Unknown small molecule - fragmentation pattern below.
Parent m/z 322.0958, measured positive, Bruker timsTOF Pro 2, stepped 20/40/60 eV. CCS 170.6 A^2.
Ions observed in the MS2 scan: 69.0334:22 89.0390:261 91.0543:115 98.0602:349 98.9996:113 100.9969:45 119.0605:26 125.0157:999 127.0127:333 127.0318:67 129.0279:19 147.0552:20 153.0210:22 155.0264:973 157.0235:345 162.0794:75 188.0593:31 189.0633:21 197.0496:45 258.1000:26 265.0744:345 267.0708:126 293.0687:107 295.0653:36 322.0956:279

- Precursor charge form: [M+H]+
- Computed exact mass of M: 321.0880
- Composition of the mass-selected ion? C15H17ClN3O3+
- Annotate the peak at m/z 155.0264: C8H8ClO+
- Candidate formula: C15H16ClN3O3
- Rings/DBs: 9
- List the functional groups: lactam, methoxy, benzene ring, aryl chloride
- Structure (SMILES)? COc1ccc(Cl)cc1Cc1noc(C2(C)CNC(=O)C2)n1
- Putative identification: 4-{3-[(5-chloro-2-methoxyphenyl)methyl]-1,2,4-oxadiazol-5-yl}-4-methylpyrrolidin-2-one
